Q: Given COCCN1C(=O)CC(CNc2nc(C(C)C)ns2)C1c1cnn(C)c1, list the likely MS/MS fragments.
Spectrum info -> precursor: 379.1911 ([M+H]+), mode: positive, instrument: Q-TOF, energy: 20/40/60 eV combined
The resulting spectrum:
strong (>30%): 95.0610 121.0768 154.0870 156.0599 224.1400 304.1232 379.1923
medium (5-30%): 94.0656 133.0769 142.0870 149.0717 161.0729 192.1138 204.1138 222.0705 236.1400 310.1344
weak (<5%): 102.0378 135.0923 190.0982
CCS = 188.9
